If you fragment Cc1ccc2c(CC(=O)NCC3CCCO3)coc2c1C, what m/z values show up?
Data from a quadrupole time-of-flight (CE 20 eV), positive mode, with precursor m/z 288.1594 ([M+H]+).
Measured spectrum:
**HIGH, > 30 %** 102.0916 [C5H12NO+]	159.0809 [C11H11O+]	288.1598 [C17H22NO3+]
**MID, 5–30 %** 85.0648 [C5H9O+]	161.0966 [C11H13O+]	187.0759 [C12H11O2+]	204.1023 [C12H14NO2+]	270.1492 [C17H20NO2+]
